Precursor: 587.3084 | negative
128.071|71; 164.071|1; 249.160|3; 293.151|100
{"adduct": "[2M-H]-", "formula": "C15H22N2O4", "smiles": "CCc1noc(CC)c1CC(=O)N1CCC(C)(C(=O)O)C1", "instrument": "Bruker timsTOF Pro 2", "collision_energy": "40 eV", "ccs": "240.3"}
